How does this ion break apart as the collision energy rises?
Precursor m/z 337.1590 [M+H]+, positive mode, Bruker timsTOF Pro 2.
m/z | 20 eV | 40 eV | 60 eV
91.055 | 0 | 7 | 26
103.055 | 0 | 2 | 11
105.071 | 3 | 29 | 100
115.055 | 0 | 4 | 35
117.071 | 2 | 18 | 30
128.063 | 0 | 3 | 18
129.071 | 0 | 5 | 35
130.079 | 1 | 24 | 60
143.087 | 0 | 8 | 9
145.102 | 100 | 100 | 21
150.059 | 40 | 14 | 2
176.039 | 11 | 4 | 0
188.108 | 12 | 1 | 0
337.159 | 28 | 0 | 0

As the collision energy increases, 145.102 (C11H13+) gives way to 105.071 (C8H9+) as the dominant ion.
1. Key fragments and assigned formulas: 188.108 C12H14NO+; 176.039 C6H10NO3S+; 150.059 C5H12NO2S+; 145.102 C11H13+; 130.079 C10H10+; 129.071 C10H9+; 128.063 C10H8+; 117.071 C9H9+
2. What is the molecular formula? C17H24N2O3S
3. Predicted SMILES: Cc1ccccc1C(NC(=O)N1CCCS(=O)(=O)CC1)C1CC1
4. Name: N-[cyclopropyl(2-methylphenyl)methyl]-1,1-dioxo-1lambda6,4-thiazepane-4-carboxamide
